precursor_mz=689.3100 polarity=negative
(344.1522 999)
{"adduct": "[2M-H]-", "formula": "C20H19N5O", "fragments": "344.1522 C20H18N5O-", "instrument": "Bruker timsTOF Pro 2", "collision_energy": "20 eV", "ccs": "253.9"}
